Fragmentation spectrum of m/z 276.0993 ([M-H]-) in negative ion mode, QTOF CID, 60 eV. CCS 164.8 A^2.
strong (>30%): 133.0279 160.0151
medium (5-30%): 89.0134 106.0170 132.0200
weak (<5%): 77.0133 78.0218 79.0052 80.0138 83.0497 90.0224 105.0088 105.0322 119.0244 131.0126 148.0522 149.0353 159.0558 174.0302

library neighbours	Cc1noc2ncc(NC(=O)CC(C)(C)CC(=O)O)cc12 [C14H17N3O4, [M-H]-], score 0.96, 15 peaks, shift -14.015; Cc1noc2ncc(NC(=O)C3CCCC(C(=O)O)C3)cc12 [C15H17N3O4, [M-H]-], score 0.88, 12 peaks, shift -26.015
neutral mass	277.1063
candidate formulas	C13H15N3O4 (+1.2 ppm), C8H18F3N3O2S (-2.2 ppm), C7H17F2N3O6 (-7.1 ppm); 21 CHNOPSFCl formulas within 10 ppm
formula	C13H15N3O4
fragments	160.0151 C7H2N3O2-; 132.0200 C6H2N3O-; 89.0134 C5HN2-
name	3-methyl-4-({3-methyl-[1,2]oxazolo[5,4-b]pyridin-5-yl}carbamoyl)butanoic acid
smiles	Cc1noc2ncc(NC(=O)CC(C)CC(=O)O)cc12
